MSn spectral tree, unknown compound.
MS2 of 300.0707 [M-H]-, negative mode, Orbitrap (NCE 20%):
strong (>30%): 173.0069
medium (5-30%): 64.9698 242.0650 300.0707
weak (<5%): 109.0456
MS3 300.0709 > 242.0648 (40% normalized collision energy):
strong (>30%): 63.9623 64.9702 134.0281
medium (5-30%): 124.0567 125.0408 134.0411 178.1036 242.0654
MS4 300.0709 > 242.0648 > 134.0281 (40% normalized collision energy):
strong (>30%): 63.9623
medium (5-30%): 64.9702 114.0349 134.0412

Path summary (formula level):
C13H15FNO4S- -(C2H2O2)-> C11H13FNO2S- -(C7H5F)-> C4H8NO2S-
- Which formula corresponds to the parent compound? C13H16FNO4S
- In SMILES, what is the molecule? Cc1ccc(F)cc1S(=O)(=O)N(CC(=O)O)CC1CC1
